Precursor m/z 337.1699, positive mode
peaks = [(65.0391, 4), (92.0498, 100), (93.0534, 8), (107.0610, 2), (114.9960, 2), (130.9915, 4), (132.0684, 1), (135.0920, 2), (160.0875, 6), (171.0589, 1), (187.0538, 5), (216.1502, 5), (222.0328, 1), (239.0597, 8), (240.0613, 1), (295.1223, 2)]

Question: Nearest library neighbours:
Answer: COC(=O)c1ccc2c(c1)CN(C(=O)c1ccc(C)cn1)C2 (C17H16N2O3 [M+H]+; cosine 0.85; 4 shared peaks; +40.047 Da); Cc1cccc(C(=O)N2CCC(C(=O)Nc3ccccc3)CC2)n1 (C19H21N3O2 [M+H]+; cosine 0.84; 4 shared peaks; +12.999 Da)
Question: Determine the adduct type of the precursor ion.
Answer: [M+H]+
Question: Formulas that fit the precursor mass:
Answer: C16H24N4O2S (+1.9 ppm), C11H19F3N8O (-2.3 ppm), C15H26ClFN2O3 (+3.0 ppm), C8H20F4N8O2 (-5.7 ppm); 43 CHNOPSFCl formulas within 10 ppm
Question: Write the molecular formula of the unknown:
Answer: C16H24N4O2S
Question: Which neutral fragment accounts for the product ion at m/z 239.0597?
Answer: C7H14
Question: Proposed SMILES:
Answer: CCC(C)n1cnc(S(=O)(=O)N(Cc2cccnc2)C(C)C)c1
Question: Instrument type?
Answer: Bruker timsTOF Pro 2
Question: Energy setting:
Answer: 40 eV
Question: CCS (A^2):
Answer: 183.1
